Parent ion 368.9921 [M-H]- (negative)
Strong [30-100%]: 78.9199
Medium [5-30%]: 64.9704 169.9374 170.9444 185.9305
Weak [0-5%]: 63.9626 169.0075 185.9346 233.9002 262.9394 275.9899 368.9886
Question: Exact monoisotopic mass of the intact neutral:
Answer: 369.9987
Question: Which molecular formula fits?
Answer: C14H15BrN2O3S
Question: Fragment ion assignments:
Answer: 170.9444 C6H4BrO-, 169.9374 C6H3BrO-, 78.9199 Br-
Question: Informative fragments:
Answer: 78.9199 = bromide
Question: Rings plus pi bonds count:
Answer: 8
Question: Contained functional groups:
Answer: sulfonamide; benzene ring; pyridine; aryl bromide
Question: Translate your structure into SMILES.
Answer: CCOc1cc(S(=O)(=O)NCc2cccnc2)ccc1Br
Question: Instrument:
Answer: Bruker timsTOF Pro 2
Question: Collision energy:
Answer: 40 eV
Question: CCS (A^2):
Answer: 177.2
